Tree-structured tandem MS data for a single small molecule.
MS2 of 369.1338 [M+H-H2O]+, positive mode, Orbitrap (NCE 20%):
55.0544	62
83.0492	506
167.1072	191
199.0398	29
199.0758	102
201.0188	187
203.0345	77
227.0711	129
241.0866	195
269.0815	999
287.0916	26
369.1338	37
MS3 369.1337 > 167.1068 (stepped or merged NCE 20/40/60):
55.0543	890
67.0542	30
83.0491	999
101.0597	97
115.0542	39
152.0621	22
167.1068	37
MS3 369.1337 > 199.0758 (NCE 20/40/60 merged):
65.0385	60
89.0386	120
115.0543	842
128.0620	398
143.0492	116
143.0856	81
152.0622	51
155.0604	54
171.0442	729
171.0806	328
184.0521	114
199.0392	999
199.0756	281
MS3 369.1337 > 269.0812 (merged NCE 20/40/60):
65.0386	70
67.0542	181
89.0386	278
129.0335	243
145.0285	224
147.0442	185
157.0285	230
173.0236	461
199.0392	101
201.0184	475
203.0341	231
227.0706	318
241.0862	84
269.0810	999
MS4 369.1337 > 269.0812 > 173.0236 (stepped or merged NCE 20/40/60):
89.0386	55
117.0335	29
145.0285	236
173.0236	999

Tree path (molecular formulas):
C21H21O6+ -(C11H6O4)-> C10H15O2+
C21H21O6+ -(C5H8O2)-> C16H13O4+ -(C6H8O)-> C10H5O3+
{"formula": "C21H22O7", "name": "Tomasin", "smiles": "CC=C(C)C(=O)OC(COc1c2occc2cc2ccc(=O)oc12)C(C)(C)O"}
